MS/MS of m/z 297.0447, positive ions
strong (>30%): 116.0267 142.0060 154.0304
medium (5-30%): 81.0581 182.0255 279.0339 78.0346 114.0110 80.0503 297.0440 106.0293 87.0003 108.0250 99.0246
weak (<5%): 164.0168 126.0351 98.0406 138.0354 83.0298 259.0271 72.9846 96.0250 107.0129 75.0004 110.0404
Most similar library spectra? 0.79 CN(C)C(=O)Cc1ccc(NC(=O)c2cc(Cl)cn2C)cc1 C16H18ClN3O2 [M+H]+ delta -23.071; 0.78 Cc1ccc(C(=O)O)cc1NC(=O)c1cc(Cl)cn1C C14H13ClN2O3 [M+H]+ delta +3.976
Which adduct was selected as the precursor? [M+H]+
Formulas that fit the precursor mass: C8H7F3N4O5 (+1.9 ppm), C12H15Cl2FO3 (-2.7 ppm), C13H10ClFN2O3 (+3.5 ppm), C6H12F3N2O6P (-3.7 ppm), C9H16Cl2F2O4 (-6.6 ppm); 69 CHNOPSFCl formulas within 10 ppm
What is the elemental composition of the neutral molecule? C13H10ClFN2O3
Determine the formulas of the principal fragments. 154.0304 C7H5FNO2+, 116.0267 C5H7ClN+, 81.0581 C5H7N+
Report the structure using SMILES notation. C(=O)(Nc1cc(C(=O)O)ccc1F)c1cc(Cl)cn1C
Instrument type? Bruker timsTOF Pro 2
CE: 20/40/60 eV combined
Collision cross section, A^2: 166.8
